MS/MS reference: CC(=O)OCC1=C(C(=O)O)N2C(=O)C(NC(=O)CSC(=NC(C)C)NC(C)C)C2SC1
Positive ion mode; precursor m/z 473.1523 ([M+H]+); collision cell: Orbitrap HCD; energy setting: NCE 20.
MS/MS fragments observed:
201.1055 / 999 C9H17N2OS+; 275.1119 / 497; 473.1515 / 309 C19H29N4O6S2+; 127.1228 / 307 C7H15N2+; 156.0111 / 232 C6H6NO2S+; 161.1106 / 167 C7H17N2S+; 85.0759 / 156 C4H9N2+; 159.0586 / 110 C6H11N2OS+.
